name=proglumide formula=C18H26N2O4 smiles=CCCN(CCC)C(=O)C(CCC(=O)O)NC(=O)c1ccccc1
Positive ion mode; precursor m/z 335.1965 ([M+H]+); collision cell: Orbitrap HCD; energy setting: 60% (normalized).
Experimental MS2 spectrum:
above 30% of base peak: 105.033
5-30%: 102.127 84.044 95.049 60.080
